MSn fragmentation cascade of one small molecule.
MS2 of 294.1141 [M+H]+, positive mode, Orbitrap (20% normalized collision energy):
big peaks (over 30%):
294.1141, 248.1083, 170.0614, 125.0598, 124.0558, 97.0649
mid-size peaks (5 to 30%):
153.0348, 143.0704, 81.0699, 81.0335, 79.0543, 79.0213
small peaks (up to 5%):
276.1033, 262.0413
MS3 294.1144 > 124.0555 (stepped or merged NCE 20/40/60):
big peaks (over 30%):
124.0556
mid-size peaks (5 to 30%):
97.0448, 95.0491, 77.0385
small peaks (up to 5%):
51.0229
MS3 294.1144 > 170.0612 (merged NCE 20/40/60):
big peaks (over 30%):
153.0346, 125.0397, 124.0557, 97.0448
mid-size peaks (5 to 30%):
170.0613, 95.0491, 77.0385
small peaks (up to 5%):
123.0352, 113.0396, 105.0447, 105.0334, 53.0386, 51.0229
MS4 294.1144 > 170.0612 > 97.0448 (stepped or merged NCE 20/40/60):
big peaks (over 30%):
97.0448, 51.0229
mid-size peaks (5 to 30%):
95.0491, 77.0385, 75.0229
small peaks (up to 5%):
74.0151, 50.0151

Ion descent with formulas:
C15H17FNO4+ -(C8H10O4)-> C7H7FN+
C15H17FNO4+ -(C7H8O2)-> C8H9FNO2+ -(C2H3NO2)-> C6H6F+
1. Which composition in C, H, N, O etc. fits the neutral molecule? C15H16FNO4
2. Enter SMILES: O=C(O)C(NC(=O)C1CC2CCC1O2)c1ccccc1F
